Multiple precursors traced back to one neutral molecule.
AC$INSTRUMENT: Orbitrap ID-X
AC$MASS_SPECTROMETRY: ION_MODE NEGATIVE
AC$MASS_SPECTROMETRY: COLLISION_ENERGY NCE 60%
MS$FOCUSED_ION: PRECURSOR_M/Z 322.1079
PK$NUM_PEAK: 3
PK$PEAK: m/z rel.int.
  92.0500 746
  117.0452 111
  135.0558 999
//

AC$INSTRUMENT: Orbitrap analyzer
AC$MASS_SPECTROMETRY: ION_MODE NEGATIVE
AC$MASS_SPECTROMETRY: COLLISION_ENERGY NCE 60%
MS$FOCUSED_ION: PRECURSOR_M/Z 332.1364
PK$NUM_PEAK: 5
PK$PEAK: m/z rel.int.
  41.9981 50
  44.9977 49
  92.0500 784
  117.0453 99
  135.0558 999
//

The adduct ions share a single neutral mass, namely 287.1385 from 322.1079 as [M+Cl]-; 287.1382 from 332.1364 as [M+HCOO]-.
So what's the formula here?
C14H17N5O2
Main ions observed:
from the [M+Cl]- precursor, 135.0558 C7H7N2O-; 117.0452 C7H5N2-; 92.0500 C6H6N-
Suggested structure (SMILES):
O=C(N)c1ccc(NC(=O)NCc2cc(C)nn2C)cc1
